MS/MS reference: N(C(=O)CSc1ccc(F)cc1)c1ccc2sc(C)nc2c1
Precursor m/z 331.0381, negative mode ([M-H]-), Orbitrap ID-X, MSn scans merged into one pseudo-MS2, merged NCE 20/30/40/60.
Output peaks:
|mz|I(rel) [%]|
|---|---|
|41.998|10|
|71.967|29|
|75.024|4|
|95.030|25|
|127.002|100|
|139.002|8|
|141.018|60|
|163.033|21|
|166.997|39|
|189.013|34|
|194.010|5|
|331.037|58|
